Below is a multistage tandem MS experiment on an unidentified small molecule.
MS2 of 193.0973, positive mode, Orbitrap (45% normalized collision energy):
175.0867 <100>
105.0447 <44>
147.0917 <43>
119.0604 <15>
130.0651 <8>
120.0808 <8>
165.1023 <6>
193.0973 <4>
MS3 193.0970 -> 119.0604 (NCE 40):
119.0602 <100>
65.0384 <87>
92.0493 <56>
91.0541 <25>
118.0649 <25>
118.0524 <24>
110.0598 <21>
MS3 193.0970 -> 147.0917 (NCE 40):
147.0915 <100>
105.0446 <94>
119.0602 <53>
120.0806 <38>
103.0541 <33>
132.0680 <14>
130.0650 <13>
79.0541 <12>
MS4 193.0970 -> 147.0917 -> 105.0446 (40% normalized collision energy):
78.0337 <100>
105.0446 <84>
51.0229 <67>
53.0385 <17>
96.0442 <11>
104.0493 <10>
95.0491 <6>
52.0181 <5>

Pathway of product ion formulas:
C10H13N2O2+ -(C3H6O2)-> C7H7N2+
C10H13N2O2+ -(CH2O2)-> C9H11N2+ -(C3H6)-> C6H5N2+
Adduct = [M+H]+
Formula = C10H12N2O2
Smiles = Nc1nc2c(cc1C(=O)O)CCCC2
